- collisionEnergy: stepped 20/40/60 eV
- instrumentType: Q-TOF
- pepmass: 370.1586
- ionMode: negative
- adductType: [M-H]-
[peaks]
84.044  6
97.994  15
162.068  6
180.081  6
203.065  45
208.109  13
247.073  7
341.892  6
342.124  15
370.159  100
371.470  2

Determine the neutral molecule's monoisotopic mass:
371.1667
Report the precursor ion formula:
C20H24N3O2S-
Major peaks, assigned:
203.065 C11H11N2S-, 97.994 C3H2N2S-, 84.044 C4H6NO-
Composition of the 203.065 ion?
C11H11N2S-
Name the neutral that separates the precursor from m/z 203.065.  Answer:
C9H13NO2
So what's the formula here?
C20H25N3O2S
How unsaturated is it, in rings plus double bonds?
10
What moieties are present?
amide; tertiary amine; benzene ring; morpholine; thiazole
Structure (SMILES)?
Cc1cccc(Cc2cnc(NC(=O)CN3CCOCC34CCC4)s2)c1
